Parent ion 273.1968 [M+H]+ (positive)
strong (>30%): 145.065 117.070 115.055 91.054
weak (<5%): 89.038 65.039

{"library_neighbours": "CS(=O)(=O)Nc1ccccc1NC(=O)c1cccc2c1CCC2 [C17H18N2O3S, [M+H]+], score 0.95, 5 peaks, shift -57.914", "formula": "C17H24N2O", "fragments": "145.065 C10H9O+, 117.070 C9H9+, 115.055 C9H7+, 91.054 C7H7+", "diagnostic_ions": "91.054 = benzyl/tropylium", "groups": "amide; tertiary amine; benzene ring", "smiles": "CN(C)C(CNC(=O)c1ccc2c(c1)CCC2)C1CC1", "name": "N-[2-cyclopropyl-2-(dimethylamino)ethyl]-2,3-dihydro-1H-indene-5-carboxamide", "instrument": "Bruker timsTOF Pro 2", "collision_energy": "60 eV", "ccs": "171.6"}
